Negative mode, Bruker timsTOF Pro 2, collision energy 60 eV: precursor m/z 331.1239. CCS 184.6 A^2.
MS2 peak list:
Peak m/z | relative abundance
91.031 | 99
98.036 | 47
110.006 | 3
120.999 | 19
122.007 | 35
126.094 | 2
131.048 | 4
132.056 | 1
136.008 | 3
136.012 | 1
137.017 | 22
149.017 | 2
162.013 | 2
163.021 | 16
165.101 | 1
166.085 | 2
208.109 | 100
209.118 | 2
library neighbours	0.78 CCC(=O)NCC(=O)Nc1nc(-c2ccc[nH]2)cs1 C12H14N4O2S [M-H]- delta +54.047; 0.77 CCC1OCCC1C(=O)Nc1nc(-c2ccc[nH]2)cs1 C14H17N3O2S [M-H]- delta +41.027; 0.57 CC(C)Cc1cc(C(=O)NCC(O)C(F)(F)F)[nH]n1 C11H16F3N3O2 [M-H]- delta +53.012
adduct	[M-H]-
formula	C16H20N4O2S
smiles	O=C(CN1CCCCCCC1=O)Nc1nc(-c2ccc[nH]2)cs1
